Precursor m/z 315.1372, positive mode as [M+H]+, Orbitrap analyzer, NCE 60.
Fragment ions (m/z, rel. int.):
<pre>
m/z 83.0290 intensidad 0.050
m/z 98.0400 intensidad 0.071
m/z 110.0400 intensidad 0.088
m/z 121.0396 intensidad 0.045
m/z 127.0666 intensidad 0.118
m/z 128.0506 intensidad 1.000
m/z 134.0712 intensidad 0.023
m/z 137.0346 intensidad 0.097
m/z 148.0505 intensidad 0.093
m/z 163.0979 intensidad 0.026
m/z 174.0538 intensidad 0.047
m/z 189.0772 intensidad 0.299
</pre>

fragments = 189.0772 C9H9N4O+, 148.0505 C7H6N3O+, 127.0666 C6H8FN2+
formula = C15H15FN6O
smiles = Cc1nn(C)c2ncc(NC(=O)NCc3ncccc3F)cc12
